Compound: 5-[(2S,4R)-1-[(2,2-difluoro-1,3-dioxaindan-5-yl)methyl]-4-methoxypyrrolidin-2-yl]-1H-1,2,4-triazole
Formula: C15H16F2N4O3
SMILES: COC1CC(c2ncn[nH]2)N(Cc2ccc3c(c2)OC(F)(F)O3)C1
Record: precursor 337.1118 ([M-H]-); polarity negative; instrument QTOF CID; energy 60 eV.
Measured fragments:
over 30%: 81.032 / 118.031 / 133.052 [C6H5N4-]. 5 to 30%: 91.020 / 91.017 [C6H3O-] / 128.053 / 82.031 / 110.036.
